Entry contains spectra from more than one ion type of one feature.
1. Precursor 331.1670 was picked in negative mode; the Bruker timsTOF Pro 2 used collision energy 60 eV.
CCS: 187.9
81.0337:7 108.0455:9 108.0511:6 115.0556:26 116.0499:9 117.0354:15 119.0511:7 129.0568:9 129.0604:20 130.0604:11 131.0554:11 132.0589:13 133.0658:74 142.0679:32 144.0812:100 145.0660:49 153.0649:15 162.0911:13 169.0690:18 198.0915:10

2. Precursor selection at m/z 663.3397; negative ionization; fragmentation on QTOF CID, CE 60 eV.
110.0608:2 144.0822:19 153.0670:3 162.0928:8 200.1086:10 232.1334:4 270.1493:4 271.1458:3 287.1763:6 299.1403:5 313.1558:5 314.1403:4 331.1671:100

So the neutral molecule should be 332.1743 from 331.1670 as [M-H]-; 332.1735 from 663.3397 as [2M-H]-.
- What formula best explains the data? C18H24N2O4
- Which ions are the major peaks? from the [2M-H]- precursor, 331.1671 C18H23N2O4-, 287.1763 C17H23N2O2-, 200.1086 C13H14NO-, 162.0928 C10H12NO-, 144.0822 C10H10N-
- Identify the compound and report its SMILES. COc1ccccc1C1(CNC(=O)C2CCC(C(=O)O)NC2)CC1
